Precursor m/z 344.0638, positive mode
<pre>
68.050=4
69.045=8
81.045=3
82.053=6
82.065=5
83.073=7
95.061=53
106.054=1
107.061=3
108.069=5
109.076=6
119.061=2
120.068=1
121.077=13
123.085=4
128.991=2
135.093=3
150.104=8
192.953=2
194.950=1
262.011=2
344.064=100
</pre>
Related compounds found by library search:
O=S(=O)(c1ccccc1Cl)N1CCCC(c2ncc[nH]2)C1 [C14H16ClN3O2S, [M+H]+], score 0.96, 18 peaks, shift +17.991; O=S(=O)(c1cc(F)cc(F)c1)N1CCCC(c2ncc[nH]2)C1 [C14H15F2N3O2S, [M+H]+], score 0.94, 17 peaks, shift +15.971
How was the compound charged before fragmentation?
[M+H]+
Candidate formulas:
C14H15ClFN3O2S (+2.2 ppm), C8H17ClF3N3O4S (-4.4 ppm), C11H15F2NO7S (+8.1 ppm); 101 CHNOPSFCl formulas within 10 ppm
So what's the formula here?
C14H15ClFN3O2S
Assigned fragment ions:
109.076 C6H9N2+, 107.061 C6H7N2+, 83.073 C5H9N+, 82.065 C5H8N+, 82.053 C4H6N2+, 69.045 C3H5N2+, 68.050 C4H6N+
Annotated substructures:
sulfonamide; benzene ring; piperidine; imidazole; aryl fluoride; aryl chloride
Give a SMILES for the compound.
O=S(=O)(c1cc(Cl)ccc1F)N1CCCC(c2ncc[nH]2)C1
Which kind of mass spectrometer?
Bruker timsTOF Pro 2
CE:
20/40/60 eV combined
CCS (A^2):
172.4
